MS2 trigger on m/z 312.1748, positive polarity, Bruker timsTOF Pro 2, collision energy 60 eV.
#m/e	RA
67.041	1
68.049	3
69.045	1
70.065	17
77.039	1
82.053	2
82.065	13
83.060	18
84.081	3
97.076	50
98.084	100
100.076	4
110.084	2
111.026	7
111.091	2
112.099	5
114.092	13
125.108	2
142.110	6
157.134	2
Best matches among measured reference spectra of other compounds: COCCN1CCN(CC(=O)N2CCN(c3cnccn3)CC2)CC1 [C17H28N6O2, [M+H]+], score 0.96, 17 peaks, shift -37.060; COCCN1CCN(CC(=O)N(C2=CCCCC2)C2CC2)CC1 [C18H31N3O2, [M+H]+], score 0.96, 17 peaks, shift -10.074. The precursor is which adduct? [M+H]+. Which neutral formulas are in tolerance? C15H22F5N (+0.9 ppm), C15H25N3O2S (+2.5 ppm), C12H23F2N3O4 (+6.0 ppm), C17H26ClNO2 (+7.4 ppm), C12H29N3O2S2 (-8.3 ppm); 24 CHNOPSFCl formulas within 10 ppm. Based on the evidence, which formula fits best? C15H25N3O2S. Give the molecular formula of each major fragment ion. 98.084 C5H10N2+, 97.076 C5H9N2+, 83.060 C4H7N2+. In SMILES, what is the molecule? COCCN1CCN(CC(=O)NCCc2ccsc2)CC1.
